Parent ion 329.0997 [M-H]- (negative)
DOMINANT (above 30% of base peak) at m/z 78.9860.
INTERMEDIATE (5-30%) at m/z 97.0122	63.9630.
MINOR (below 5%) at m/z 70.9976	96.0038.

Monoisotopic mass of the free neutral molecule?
330.1072
Molecular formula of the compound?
C14H22N2O3S2
SMILES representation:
Cc1ccsc1CNC(=O)N1CCCC(S(C)(=O)=O)CC1
Name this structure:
4-methanesulfonyl-N-[(3-methylthiophen-2-yl)methyl]azepane-1-carboxamide
MS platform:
Bruker timsTOF Pro 2
CE:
40 eV
CCS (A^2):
173.5
